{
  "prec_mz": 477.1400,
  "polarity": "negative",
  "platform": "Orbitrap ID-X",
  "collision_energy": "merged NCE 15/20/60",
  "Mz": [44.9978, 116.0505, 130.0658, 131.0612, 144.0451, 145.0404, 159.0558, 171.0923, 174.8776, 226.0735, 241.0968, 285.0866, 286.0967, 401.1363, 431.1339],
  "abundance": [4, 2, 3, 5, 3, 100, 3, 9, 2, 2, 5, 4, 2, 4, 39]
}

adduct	[M+HCOO]-
fragments	431.1339 C23H19N4O5-, 241.0968 C14H13N2O2-, 171.0923 C11H11N2-, 145.0404 C8H5N2O-, 131.0612 C8H7N2-
neutral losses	CH2O2 (formic acid from the adduct) to 431.1339
formula	C23H20N4O5
class	Carboxylic acids and derivatives / Amino acids, peptides, and analogues
name	Tryptoquivaline G
smiles	CC1(C)C(=O)N2c3ccccc3C3(CC(n4cnc5ccccc5c4=O)C(=O)O3)C2N1O
reported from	Aspergillus fumigatus
